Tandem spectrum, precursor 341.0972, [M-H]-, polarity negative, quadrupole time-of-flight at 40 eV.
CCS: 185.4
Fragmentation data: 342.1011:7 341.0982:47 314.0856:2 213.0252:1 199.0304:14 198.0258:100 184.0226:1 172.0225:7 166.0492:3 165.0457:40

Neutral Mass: 342.1038
Formula: C18H18N2O3S
Rdbe: 11
Smiles: N#Cc1cc(-c2ccccc2)sc1NC(=O)COCC1CCCO1
Name: N-(3-cyano-5-phenylthiophen-2-yl)-2-[(oxolan-2-yl)methoxy]acetamide
